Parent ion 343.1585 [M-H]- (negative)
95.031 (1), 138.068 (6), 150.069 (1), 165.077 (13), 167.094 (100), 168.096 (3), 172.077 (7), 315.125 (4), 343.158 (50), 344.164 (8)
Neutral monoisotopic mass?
344.1649
Candidate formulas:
C18H21FN4O2 (+2.7 ppm), C14H26F2O7 (+3.2 ppm), C13H21F5N4O (+6.5 ppm); 54 CHNOPSFCl formulas within 10 ppm
Write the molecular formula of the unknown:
C18H21FN4O2
Identify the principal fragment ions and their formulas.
172.077 C11H10NO-, 167.094 C7H11N4O-, 165.077 C7H9N4O-
Output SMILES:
C(c1ccccc1F)C1(C(=O)N2CCCC(c3nc(=O)[nH][nH]3)C2)CC1
Instrument:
Bruker timsTOF Pro 2
Collision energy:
40 eV
CCS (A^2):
181.5
